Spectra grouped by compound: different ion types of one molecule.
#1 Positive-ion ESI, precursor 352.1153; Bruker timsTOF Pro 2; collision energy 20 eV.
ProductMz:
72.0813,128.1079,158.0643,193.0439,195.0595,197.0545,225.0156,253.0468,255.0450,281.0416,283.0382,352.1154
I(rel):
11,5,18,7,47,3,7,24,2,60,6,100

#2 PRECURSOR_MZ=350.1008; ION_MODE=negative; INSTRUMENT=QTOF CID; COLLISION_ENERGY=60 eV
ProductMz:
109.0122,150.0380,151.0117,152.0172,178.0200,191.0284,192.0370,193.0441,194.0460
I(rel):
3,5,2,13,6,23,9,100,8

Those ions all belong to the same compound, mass 351.1080 from 352.1153 as [M+H]+; 351.1081 from 350.1008 as [M-H]-.
- What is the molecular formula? C16H21N3O2S2
- Major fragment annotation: from the [M-H]- precursor, 193.0441 C9H9N2OS-; 192.0370 C9H8N2OS-; 191.0284 C9H7N2OS-; 178.0200 C8H6N2OS-
- Best-matching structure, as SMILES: Cc1sc2nc(CSC(C)C(=O)N3CCCC3)[nH]c(=O)c2c1C
